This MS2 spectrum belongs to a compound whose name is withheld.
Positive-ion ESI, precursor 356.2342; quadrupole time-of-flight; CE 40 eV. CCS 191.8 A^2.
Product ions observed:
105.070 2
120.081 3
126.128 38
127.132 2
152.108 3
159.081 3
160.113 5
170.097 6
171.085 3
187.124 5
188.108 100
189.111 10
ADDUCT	[M+H]+
FORMULA	C21H29N3O2
SMILES	O=C1CCCN1CC(NC(=O)N1CCC2(CCC2)CC1)c1ccccc1
